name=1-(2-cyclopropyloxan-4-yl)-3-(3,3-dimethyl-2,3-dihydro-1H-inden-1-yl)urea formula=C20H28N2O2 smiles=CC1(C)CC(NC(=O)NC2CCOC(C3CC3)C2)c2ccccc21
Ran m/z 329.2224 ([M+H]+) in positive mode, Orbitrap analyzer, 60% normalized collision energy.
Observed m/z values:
```
79.0540 1.000 [C6H7+]
145.1011 0.694 [C11H13+]
74.0598 0.597 [C3H8NO+]
56.0493 0.572 [C3H6N+]
91.0540 0.472 [C7H7+]
117.0697 0.266 [C9H9+]
44.0494 0.212 [C2H6N+]
81.0696 0.212 [C6H9+]
105.0697 0.195 [C8H9+]
55.0541 0.097 [C4H7+]
95.0489 0.077 [C6H7O+]
67.0540 0.071 [C5H7+]
83.0489 0.061 [C5H7O+]
107.0853 0.060 [C8H11+]
109.0646 0.055 [C7H9O+]
130.0775 0.054 [C10H10+]
143.0854 0.049 [C11H11+]
65.0384 0.044 [C5H5+]
61.0395 0.043 [CH5N2O+]
77.0383 0.025 [C6H5+]
```
